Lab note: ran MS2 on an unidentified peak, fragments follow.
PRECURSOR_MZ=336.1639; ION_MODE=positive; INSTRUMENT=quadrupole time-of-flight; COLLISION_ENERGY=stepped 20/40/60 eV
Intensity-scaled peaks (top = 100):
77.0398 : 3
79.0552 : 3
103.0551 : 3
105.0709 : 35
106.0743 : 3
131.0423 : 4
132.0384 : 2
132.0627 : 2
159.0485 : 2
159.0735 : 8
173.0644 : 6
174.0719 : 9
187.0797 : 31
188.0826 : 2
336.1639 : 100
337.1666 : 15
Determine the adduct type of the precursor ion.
[M+H]+
Which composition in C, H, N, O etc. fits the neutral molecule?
C16H19F2N5O
Write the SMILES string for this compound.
C(C(=O)NCc1cccc(C)c1)N1CCn2c(nnc2C(F)F)C1
Name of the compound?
2-[3-(difluoromethyl)-5H,6H,7H,8H-[1,2,4]triazolo[4,3-a]pyrazin-7-yl]-N-[(3-methylphenyl)methyl]acetamide
